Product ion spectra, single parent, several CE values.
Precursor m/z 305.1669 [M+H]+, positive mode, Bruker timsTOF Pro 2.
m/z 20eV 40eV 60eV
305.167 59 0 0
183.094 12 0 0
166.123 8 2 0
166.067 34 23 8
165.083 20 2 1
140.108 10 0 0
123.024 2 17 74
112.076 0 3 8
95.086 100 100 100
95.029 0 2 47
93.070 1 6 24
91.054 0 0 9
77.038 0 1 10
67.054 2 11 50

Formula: C17H21FN2O2
Smiles: C1C=CCCC1(C)C(=O)NCCNC(=O)c1ccc(F)cc1
